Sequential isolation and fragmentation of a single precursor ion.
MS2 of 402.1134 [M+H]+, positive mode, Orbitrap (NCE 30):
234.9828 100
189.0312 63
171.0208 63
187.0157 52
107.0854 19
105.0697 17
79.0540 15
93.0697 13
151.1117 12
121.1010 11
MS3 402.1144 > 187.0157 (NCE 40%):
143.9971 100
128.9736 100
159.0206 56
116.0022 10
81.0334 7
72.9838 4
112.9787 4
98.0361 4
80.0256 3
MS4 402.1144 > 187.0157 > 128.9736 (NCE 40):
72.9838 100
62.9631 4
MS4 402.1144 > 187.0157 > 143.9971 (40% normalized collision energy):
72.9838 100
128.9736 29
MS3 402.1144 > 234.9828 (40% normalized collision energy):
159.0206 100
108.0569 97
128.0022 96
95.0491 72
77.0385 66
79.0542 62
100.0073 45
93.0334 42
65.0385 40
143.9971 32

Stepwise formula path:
C18H25ClNO5S+ -(C10H17NO)-> C8H8ClO4S+
Formula	C18H24ClNO5S
Smiles	COc1cc(Cl)c(S(=O)(=O)N2CC3(CCOCC3)C2C2CC2)cc1OC
